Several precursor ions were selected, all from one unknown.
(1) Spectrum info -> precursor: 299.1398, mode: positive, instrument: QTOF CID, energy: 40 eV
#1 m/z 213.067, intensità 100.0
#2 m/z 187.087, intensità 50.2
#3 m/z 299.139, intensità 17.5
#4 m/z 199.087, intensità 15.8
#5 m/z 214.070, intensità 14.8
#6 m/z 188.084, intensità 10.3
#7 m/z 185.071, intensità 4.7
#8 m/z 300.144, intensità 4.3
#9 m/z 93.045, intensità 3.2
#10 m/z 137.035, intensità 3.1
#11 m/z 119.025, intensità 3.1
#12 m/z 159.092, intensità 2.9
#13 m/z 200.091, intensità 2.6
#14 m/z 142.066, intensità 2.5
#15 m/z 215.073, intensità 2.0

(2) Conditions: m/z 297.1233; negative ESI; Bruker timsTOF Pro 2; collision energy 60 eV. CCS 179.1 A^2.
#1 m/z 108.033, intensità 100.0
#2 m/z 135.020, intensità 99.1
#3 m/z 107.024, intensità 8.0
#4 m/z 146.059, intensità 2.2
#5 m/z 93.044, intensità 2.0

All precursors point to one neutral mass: 298.1325 from 299.1398 as [M+H]+, 298.1306 from 297.1233 as [M-H]-.
{"formula": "C17H18N2O3", "fragments": "from the [M-H]- precursor, 135.020 C6H3N2O2-; 108.033 C5H4N2O-; 107.024 C5H3N2O-", "smiles": "O=C(Nc1ccc(Oc2ccccc2)nc1)C1CCCOC1", "name": "N-(6-phenoxypyridin-3-yl)oxane-3-carboxamide"}
